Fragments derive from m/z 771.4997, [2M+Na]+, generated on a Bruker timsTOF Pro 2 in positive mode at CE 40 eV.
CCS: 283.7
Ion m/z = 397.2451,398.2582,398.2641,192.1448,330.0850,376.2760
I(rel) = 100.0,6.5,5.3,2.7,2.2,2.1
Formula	C22H34N2O3
